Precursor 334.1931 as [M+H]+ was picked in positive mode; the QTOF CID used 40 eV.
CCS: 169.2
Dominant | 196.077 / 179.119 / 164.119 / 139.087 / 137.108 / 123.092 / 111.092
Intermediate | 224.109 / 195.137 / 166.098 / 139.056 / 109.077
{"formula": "C18H24FN3O2", "groups": "secondary amine, benzene ring, pyrazole, aryl fluoride", "smiles": "Cc1nn(C)c(C)c1C1OCCC1NCCOc1ccccc1F"}
